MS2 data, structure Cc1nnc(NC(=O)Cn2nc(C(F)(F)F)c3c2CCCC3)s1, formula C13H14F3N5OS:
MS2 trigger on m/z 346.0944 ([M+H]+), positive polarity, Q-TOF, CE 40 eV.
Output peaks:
75.0016 0.04; 99.0020 0.06; 106.0659 0.02; 116.0287 0.52; 118.0242 0.03; 128.0284 0.06; 132.0687 0.04; 133.0761 0.03; 136.0564 0.04; 156.0625 0.08; 163.0672 0.07; 168.0494 0.02; 183.0735 0.61; 203.0799 1.00; 211.0690 0.06; 231.0742 0.28
CCS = 173.6
